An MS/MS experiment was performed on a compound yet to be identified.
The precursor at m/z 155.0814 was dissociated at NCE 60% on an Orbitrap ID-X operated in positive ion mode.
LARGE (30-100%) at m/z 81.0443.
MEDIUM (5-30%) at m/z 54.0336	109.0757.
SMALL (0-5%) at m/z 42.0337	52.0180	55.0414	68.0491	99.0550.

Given [M+H]+, one obtains M = 155.0814 - 1.0073 = 154.0741 Da.
Formula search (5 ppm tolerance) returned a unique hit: C7H10N2O2 [-0.7 ppm; RDBE 4].
Assigned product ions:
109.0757 C6H9N2+, loss of formic acid (or H2O + CO) (CH2O2)
81.0443 C4H5N2+, loss of C3H6O2 (methyl acetate or propionic acid)
The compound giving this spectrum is 2-(1-ethyl-1H-pyrazol-4-yl)acetic acid, C7H10N2O2, SMILES CCn1cc(CC(=O)O)cn1.
